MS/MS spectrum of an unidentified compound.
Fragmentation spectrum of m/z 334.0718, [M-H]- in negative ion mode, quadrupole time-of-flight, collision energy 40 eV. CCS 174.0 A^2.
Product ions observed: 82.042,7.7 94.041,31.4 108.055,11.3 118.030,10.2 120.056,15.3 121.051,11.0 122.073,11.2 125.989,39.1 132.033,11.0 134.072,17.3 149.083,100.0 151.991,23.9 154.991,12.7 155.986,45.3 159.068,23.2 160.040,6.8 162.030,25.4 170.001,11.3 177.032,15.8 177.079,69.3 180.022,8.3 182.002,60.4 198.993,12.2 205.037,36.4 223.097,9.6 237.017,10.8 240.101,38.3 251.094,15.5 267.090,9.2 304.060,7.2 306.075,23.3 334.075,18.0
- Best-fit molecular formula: C14H14ClN5O3
- Any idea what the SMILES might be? O=C(c1ccc([N+](=O)[O-])c(Cl)c1)N1CCCC(c2nnc[nH]2)C1
- Any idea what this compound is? 1-(3-chloro-4-nitrobenzoyl)-3-(4H-1,2,4-triazol-3-yl)piperidine
